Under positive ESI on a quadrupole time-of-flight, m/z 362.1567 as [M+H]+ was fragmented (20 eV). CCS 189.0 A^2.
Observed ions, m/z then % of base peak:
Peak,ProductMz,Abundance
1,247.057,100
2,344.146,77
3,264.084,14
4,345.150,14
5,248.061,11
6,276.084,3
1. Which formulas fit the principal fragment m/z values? 344.146 C20H20F2NO2+, 276.084 C15H12F2NO2+, 264.084 C14H12F2NO2+, 247.057 C14H9F2O2+
2. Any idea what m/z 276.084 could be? C15H12F2NO2+
3. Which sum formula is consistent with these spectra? C20H21F2NO3
4. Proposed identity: 2',3-difluoro-N-[2-(1-hydroxycyclobutyl)ethyl]-4'-methoxy-[1,1'-biphenyl]-4-carboxamide
5. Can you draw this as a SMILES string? COc1ccc(-c2ccc(C(=O)NCCC3(O)CCC3)c(F)c2)c(F)c1
